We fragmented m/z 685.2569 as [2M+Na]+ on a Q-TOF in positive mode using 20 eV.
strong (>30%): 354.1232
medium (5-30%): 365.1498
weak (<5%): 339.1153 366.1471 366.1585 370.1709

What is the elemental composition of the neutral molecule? C17H18FN3O3
